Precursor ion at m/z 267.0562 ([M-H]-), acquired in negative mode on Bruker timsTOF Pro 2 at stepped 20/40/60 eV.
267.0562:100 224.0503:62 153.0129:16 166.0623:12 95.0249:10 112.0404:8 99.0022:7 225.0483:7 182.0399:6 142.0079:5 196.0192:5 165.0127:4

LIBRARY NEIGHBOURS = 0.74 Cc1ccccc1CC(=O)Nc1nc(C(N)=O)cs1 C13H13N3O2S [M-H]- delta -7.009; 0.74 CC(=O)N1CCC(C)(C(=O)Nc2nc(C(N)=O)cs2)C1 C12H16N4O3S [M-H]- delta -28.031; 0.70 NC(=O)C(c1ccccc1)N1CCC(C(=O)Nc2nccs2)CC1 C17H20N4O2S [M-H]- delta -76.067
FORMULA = C10H12N4O3S
FRAGMENTS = 224.0503 C9H10N3O2S-, 153.0129 C6H5N2OS-, 112.0404 C5H6NO2-, 99.0022 C3H3N2S-, 95.0249 C4H3N2O-
SMILES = CC(=O)N1CC(C(=O)Nc2nc(C(N)=O)cs2)C1
